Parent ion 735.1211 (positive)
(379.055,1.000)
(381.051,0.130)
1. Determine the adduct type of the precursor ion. [2M+Na]+
2. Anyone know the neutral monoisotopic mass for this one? 356.0653
3. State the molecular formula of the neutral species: C18H16N2O2S2
4. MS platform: Bruker timsTOF Pro 2
5. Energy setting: 40 eV
6. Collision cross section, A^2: 257.6
